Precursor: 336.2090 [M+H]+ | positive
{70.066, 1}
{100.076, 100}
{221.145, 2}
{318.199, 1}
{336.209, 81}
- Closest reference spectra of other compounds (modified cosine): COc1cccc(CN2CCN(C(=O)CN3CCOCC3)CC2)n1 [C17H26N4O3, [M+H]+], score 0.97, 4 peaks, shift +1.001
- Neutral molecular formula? C18H26FN3O2
- Assign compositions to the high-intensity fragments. 100.076 C5H10NO+
- Neutral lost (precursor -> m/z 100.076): C13H17FN2O
- SMILES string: O=C(CN1CCOCC1)N1CCN(CCc2ccccc2F)CC1
- Chemical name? 1-{4-[2-(2-fluorophenyl)ethyl]piperazin-1-yl}-2-(morpholin-4-yl)ethan-1-one
- Which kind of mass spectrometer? Bruker timsTOF Pro 2
- Collision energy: 20/40/60 eV combined
- CCS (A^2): 185.8
